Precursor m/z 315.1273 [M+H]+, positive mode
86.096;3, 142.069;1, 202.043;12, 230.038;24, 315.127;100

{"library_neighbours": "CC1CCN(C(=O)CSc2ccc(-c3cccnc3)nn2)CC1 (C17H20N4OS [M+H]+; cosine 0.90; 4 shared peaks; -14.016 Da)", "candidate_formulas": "C16H18N4OS (-0.3 ppm), C12H21ClF2N2O3 (-2.7 ppm), C18H19ClN2O (+4.6 ppm), C13H24F2O2S2 (+4.6 ppm); 23 CHNOPSFCl formulas within 5 ppm", "formula": "C16H18N4OS", "fragments": "230.038 C11H8N3OS+; 202.043 C10H8N3S+", "rdbe": "10", "groups": "amide; thioether; pyridine; piperidine", "smiles": "O=C(CSc1ccc(-c2ccncc2)nn1)N1CCCCC1", "instrument": "Orbitrap ID-X", "collision_energy": "NCE 20%"}
